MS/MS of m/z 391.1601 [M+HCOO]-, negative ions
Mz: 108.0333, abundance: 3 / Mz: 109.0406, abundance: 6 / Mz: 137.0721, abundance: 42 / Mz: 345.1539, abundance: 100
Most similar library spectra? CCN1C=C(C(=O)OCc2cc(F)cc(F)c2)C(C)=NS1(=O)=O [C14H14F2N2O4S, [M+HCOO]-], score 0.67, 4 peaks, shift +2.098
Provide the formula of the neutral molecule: C15H21F3N4O2
Exercise: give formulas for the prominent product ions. 345.1539 C15H20F3N4O2-, 137.0721 C7H9N2O-, 109.0406 C5H5N2O-, 108.0333 C5H4N2O-
What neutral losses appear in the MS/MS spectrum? CH2O2 (formic acid from the adduct) to 345.1539
Q: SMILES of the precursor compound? CCOc1ncccc1NC(=O)NCC1CCN(CC(F)(F)F)C1
MS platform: Bruker timsTOF Pro 2
CE: 20 eV
Collision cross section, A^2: 190.1
